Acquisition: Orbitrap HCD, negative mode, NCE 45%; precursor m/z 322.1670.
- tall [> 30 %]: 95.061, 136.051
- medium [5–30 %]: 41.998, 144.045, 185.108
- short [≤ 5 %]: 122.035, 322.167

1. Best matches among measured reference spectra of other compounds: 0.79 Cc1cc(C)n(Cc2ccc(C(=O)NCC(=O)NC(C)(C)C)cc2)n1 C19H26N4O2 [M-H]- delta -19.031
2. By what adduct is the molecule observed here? [M-H]-
3. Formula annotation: C18H21N5O
4. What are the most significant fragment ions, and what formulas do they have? 185.108 C12H13N2-; 136.051 C6H6N3O-; 95.061 C5H7N2-
5. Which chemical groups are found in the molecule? amide; benzene ring; pyrazole
6. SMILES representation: Cc1cc(C)n(Cc2cccc(C(=O)Nc3c(C)n[nH]c3C)c2)n1
